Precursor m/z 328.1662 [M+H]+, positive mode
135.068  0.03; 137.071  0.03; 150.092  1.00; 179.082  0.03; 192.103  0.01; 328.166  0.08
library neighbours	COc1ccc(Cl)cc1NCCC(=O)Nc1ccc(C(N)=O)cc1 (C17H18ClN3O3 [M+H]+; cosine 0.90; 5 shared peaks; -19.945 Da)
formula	C18H21N3O3
fragments	150.092 C9H12NO+, 137.071 C7H9N2O+, 135.068 C8H9NO+
rdbe	10
groups	amide, methoxy, aniline nitrogen, benzene ring
smiles	COc1ccc(C)cc1NCCC(=O)Nc1ccc(C(N)=O)cc1
instrument	Bruker timsTOF Pro 2
collision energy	20 eV
ccs	188.9
